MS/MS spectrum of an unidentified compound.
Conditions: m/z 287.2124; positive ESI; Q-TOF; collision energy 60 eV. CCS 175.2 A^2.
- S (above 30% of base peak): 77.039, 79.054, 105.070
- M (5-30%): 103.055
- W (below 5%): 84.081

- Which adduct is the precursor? [M+H]+
- Propose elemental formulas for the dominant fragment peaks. 105.070 C8H9+, 103.055 C8H7+, 79.054 C6H7+, 77.039 C6H5+
- Any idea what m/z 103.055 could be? C8H7+
- Notable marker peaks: 77.039 = phenyl
- Deduce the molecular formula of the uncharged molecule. C18H26N2O
- Rings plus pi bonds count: 7
- Detected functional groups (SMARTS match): amide; secondary amine; benzene ring
- What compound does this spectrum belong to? N-(cyclopropylmethyl)-1-{[(2-methylphenyl)methyl]amino}cyclopentane-1-carboxamide
- 2D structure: Cc1ccccc1CNC1(C(=O)NCC2CC2)CCCC1
